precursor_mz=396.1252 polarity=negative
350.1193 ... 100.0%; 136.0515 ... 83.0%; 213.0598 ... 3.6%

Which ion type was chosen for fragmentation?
[M+HCOO]-
Formula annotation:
C16H19ClFN5O
Assign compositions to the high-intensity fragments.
350.1193 C16H18ClFN5O-, 213.0598 C10H11ClFN2-, 136.0515 C6H6N3O-
Canonical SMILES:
Cc1cc(CNC(=O)N2CCN(c3ccc(F)cc3Cl)CC2)n[nH]1
Compound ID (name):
4-(2-chloro-4-fluorophenyl)-N-[(3-methyl-1H-pyrazol-5-yl)methyl]piperazine-1-carboxamide
Instrument:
Bruker timsTOF Pro 2
Which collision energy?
stepped 20/40 eV
Collision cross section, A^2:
190.4
